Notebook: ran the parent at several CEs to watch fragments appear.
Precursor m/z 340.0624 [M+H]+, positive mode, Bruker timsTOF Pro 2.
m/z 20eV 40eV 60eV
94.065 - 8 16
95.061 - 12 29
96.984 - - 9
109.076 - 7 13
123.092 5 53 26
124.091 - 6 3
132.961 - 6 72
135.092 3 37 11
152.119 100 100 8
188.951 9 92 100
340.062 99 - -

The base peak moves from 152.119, C8H14N3+, at the lowest energy to 188.951, C7H3Cl2O2+, at the highest.
fragments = 188.951 C7H3Cl2O2+; 152.119 C8H14N3+; 135.092 C8H11N2+; 132.961 C5H3Cl2+; 123.092 C7H11N2+; 109.076 C6H9N2+; 95.061 C5H7N2+; 94.065 C6H8N+
formula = C15H15Cl2N3O2
smiles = C1CN(C(=O)c2c(O)cc(Cl)cc2Cl)CC1c1cnn(C)c1
